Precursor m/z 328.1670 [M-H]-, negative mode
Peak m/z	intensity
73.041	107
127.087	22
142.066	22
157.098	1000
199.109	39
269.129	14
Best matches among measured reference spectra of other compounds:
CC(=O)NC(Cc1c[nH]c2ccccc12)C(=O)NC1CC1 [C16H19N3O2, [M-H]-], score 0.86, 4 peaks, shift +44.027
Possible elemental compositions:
C18H23N3O3 (+1.0 ppm), C17H28ClNO3 (-4.5 ppm), C18H26ClF2N (+6.4 ppm), C11H28FN5OS2 (+7.1 ppm), C11H28N3O6P (+8.2 ppm); 36 CHNOPSFCl formulas within 10 ppm
What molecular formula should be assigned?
C18H23N3O3
Which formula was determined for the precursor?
C18H22N3O3-
Key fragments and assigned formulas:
199.109 C9H15N2O3-; 157.098 C7H13N2O2-
Molecular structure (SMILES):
CC(=O)NC(Cc1c[nH]c2ccccc12)C(=O)NCC1CCOC1
Name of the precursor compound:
2-acetamido-3-(1H-indol-3-yl)-N-[(oxolan-3-yl)methyl]propanamide
Instrument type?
Bruker timsTOF Pro 2
Collision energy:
40 eV
Collision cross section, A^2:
177.8
